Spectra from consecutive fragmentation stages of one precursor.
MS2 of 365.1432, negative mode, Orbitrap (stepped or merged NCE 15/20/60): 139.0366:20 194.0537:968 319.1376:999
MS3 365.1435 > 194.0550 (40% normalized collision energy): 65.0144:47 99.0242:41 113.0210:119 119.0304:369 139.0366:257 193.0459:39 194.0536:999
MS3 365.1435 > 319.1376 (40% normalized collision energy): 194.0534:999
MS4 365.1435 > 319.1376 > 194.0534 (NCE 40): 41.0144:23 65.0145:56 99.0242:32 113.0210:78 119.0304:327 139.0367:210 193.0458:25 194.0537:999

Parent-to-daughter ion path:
C17H19F2N4O3- -(CH2O2)-> C16H17F2N4O- -(C7H11NO)-> C9H6F2N3-
{"adduct": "[M+HCOO]-", "formula": "C16H18F2N4O", "smiles": "O=C(CCC1CCNC1)Nc1cc(-c2cc(F)cc(F)c2)[nH]n1"}
